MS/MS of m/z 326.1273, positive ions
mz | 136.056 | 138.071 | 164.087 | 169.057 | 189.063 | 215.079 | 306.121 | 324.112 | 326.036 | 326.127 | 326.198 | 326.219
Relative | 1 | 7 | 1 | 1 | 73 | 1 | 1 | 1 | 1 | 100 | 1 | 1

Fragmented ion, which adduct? [M+H]+
What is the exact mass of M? 325.1202
Formula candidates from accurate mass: C14H12FN9 (+0.2 ppm), C16H15F4N3 (-0.6 ppm), C13H22ClF2N3S (+2.8 ppm); 21 CHNOPSFCl formulas within 5 ppm
What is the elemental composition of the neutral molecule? C16H15F4N3
Can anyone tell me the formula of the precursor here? C16H16F4N3+
Translate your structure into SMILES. c1ccnc(N2CCN(c3ccc(F)cc3)CC2)c1C(F)(F)F
Which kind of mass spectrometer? Orbitrap ID-X
Energy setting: 20% (normalized)
